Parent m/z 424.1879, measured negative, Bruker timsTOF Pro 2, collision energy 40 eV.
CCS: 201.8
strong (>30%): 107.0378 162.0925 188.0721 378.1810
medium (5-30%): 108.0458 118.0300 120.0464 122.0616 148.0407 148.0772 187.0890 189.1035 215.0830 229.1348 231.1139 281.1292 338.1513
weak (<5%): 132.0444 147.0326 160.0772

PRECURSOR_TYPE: [M+HCOO]-. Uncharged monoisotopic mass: 379.1896. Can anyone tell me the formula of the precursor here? C23H26N3O5-. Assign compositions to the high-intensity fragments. 378.1810 C22H24N3O3-; 188.0721 C11H10NO2-; 162.0925 C10H12NO-; 108.0458 C6H6NO-; 107.0378 C6H5NO-. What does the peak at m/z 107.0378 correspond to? C6H5NO-. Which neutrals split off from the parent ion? CH2O2 (formic acid from the adduct) to 378.1810. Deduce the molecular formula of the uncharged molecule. C22H25N3O3. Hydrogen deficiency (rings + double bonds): 12. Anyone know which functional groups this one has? amide; aniline nitrogen; benzene ring. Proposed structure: CC1COc2ccccc2N1CC(=O)NCc1cccc(C(=O)NC2CC2)c1.
